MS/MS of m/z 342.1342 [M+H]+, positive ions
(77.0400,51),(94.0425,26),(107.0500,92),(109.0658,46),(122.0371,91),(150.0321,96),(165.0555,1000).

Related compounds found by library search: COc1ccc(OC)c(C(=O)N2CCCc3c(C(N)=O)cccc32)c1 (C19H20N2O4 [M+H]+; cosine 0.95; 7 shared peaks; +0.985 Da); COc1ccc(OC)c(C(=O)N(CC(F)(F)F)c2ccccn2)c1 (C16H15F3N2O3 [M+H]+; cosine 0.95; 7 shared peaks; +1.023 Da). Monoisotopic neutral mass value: 341.1263. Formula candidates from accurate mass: C19H19NO5 (+1.8 ppm), C19H20ClN3O (-7.5 ppm), C14H17F2N5O3 (-8.9 ppm); 58 CHNOPSFCl formulas within 10 ppm. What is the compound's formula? C19H19NO5. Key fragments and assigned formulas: 165.0555 C9H9O3+, 122.0371 C7H6O2+, 109.0658 C7H9O+, 107.0500 C7H7O+, 77.0400 C6H5+. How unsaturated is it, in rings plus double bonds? 11. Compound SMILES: COc1ccc(OC)c(C(=O)N2CCc3c(cccc3C(=O)O)C2)c1. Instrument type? Bruker timsTOF Pro 2. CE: 40 eV. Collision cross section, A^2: 180.7.
